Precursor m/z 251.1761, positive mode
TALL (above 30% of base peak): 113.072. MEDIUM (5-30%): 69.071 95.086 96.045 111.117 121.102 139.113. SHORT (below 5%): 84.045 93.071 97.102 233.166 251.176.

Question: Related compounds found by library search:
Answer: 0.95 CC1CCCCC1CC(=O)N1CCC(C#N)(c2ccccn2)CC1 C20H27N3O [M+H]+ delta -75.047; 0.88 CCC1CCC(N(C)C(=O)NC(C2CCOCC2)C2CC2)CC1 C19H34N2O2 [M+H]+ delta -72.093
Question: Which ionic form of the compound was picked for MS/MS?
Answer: [M+H]+
Question: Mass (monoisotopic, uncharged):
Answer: 250.1681
Question: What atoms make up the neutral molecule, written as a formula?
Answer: C14H22N2O2
Question: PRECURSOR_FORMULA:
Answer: C14H23N2O2+
Question: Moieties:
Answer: amide
Question: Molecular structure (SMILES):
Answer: Cc1conc1CNC(=O)CC1CCCCC1C
Question: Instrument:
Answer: Bruker timsTOF Pro 2
Question: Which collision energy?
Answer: 20 eV
Question: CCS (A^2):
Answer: 162.4
